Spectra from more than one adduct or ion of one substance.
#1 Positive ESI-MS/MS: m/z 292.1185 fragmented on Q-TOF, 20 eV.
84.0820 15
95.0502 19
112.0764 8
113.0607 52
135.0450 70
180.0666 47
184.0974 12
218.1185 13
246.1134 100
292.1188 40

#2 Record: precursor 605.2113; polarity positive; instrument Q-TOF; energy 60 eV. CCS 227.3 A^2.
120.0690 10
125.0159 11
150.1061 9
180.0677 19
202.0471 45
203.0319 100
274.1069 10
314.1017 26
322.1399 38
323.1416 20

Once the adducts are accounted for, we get 291.1112 from 292.1185 as [M+H]+, 291.1110 from 605.2113 as [2M+Na]+.
{"formula": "C15H17NO5", "fragments": "from the [2M+Na]+ precursor, 180.0677 C9H10NO3+", "smiles": "CC(NC(=O)C1COc2ccccc2O1)(C(=O)O)C1CC1"}
